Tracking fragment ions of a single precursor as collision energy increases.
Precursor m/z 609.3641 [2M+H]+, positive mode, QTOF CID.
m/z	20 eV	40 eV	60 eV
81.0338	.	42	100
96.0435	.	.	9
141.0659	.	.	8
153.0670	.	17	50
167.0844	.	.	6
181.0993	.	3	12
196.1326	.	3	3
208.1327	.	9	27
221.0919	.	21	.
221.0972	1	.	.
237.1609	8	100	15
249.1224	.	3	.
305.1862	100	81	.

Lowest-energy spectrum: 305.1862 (C17H25N2O3+) on top. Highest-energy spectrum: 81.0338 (C5H5O+) on top.
Give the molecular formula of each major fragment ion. 305.1862 C17H25N2O3+, 237.1609 C13H21N2O2+, 221.0919 C11H13N2O3+, 153.0670 C7H9N2O2+, 81.0338 C5H5O+. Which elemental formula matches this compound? C17H24N2O3. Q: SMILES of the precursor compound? CC1(C)CN(C(=O)C2CC(=O)N(Cc3ccco3)C2)C1(C)C.
